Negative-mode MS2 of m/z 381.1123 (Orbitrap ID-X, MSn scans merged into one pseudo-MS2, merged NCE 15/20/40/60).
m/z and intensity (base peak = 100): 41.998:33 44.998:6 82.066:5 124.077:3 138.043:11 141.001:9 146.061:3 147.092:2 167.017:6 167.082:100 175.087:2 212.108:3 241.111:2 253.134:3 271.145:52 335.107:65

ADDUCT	[M+HCOO]-
FORMULA	C16H20N2O4S
SMILES	CNC(=O)C1(NC(=O)C2Cc3ccccc3S2(=O)=O)CCCC1
